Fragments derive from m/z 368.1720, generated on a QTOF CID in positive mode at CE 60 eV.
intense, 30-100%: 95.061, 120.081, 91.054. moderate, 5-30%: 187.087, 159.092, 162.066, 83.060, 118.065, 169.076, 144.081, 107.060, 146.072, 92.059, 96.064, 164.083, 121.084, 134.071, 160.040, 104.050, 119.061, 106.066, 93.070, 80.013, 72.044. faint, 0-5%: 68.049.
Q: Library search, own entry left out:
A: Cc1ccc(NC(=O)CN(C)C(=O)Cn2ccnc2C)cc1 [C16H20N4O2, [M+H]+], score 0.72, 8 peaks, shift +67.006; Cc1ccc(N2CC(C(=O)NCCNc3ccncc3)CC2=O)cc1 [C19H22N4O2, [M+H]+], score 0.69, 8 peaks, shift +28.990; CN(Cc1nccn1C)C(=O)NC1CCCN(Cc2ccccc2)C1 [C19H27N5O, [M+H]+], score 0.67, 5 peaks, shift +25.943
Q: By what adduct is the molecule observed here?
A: [M+H]+
Q: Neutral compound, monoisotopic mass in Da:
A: 367.1644
Q: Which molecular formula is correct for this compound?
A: C19H21N5O3
Q: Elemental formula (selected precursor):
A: C19H22N5O3+
Q: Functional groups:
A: amide, benzene ring, pyrazole
Q: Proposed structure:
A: Cc1cccc(N(CCC(N)=O)C(=O)c2cc(Cn3cc(C)cn3)on2)c1
Q: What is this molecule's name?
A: 3-(1-{5-[(4-methyl-1H-pyrazol-1-yl)methyl]-1,2-oxazol-3-yl}-N-(3-methylphenyl)formamido)propanamide
